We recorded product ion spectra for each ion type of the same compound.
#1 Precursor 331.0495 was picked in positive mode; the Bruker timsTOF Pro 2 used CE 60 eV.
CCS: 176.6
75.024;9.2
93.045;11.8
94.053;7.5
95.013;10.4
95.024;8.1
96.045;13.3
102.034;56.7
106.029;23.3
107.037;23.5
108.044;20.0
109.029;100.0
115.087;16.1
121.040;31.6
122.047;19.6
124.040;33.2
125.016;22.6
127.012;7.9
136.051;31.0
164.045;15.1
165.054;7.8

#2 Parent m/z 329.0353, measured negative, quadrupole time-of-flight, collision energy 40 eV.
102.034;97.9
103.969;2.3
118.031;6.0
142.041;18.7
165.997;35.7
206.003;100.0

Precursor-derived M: 330.0422 from 331.0495 as [M+H]+; 330.0426 from 329.0353 as [M-H]-.
1. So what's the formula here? C14H10N4O4S
2. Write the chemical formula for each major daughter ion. from the [M+H]+ precursor, 164.045 C7H6N3O2+, 136.051 C6H6N3O+, 122.047 C6H6N2O+, 121.040 C6H5N2O+, 102.034 C7H4N+
3. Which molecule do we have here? 3-cyano-N-[5-(2-methylfuran-3-yl)-1,3,4-oxadiazol-2-yl]benzene-1-sulfonamide
4. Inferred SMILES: Cc1occc1-c1nnc(NS(=O)(=O)c2cccc(C#N)c2)o1
